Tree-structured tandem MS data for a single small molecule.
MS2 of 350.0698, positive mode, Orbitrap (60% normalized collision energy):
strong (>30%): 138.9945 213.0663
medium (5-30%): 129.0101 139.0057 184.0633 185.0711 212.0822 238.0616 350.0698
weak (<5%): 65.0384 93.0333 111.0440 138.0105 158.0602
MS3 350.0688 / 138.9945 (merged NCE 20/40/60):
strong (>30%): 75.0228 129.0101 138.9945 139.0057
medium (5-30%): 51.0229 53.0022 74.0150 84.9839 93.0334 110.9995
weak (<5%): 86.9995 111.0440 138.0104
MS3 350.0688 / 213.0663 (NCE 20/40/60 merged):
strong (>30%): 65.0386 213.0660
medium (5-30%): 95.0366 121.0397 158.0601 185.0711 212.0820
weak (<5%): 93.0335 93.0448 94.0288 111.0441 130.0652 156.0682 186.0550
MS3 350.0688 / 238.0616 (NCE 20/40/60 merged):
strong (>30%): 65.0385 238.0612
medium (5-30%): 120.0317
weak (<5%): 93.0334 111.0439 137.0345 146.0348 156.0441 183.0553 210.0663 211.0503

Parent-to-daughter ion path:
C19H13ClN3O2+, minus C12H9N3O gives C7H4ClO+
C19H13ClN3O2+, minus C6H5Cl gives C13H8N3O2+
What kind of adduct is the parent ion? [M+H]+
From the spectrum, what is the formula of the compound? C19H12ClN3O2
Give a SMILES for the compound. O=C(Nc1cncc(-c2nc3ccccc3o2)c1)c1cccc(Cl)c1
